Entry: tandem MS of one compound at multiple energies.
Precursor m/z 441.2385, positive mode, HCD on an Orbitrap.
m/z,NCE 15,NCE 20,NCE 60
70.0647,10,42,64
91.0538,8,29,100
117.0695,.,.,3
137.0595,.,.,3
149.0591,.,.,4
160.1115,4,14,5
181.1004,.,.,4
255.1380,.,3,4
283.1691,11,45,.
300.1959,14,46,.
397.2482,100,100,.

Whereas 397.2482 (C24H33N2O3+) is the most intense fragment under gentle conditions, 91.0538 (C7H7+) prevails under harsh ones.
- How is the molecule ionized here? [M+H]+
- What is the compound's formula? C25H32N2O5
- Connectivity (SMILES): CCOc1ccc(CCNC(=O)C2CCCN2C(=O)OCc2ccccc2)cc1OCC
- What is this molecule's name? BENZYL 2-{[2-(3,4-DIETHOXYPHENYL)ETHYL]CARBAMOYL}PYRROLIDINE-1-CARBOXYLATE
